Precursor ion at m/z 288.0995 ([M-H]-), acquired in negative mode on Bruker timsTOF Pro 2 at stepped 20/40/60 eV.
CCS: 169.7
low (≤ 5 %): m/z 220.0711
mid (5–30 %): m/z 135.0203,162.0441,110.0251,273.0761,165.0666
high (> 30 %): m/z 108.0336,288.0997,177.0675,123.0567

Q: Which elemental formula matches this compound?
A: C14H15N3O4
Q: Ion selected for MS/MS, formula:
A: C14H14N3O4-
Q: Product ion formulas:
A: 177.0675 C9H9N2O2-; 162.0441 C8H6N2O2-; 135.0203 C6H3N2O2-; 123.0567 C6H7N2O-; 108.0336 C5H4N2O-
Q: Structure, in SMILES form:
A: COc1ccc(NC(=O)CCNC(=O)c2ccoc2)cn1
Q: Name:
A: 3-[(furan-3-yl)formamido]-N-(6-methoxypyridin-3-yl)propanamide
